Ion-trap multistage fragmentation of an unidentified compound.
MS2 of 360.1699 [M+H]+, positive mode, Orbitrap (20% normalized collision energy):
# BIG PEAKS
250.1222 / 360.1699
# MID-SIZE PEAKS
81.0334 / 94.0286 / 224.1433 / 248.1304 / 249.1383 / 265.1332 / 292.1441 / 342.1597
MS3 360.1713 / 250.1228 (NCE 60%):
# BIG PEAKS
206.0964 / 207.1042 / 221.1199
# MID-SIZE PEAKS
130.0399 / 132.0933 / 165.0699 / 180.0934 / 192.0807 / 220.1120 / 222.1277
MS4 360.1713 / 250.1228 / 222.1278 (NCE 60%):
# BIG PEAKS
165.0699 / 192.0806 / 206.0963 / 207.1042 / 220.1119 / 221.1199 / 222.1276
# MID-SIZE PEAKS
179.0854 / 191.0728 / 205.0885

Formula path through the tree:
C22H22N3O2+, minus C5H6N2O gives C17H16NO+, minus CO gives C16H16N+
formula: C22H21N3O2
smiles: Cc1cc2c(cc1C)CN(c1cccc(C(=O)NN=Cc3ccco3)c1)C2
